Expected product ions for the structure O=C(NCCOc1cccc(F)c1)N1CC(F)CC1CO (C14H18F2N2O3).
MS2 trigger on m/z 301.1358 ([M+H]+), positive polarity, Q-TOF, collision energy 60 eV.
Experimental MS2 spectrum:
67.042 2
80.050 17
82.029 16
82.066 100
83.049 2
85.044 2
91.054 3
95.029 13
102.072 92
109.045 17
120.082 13
128.051 2
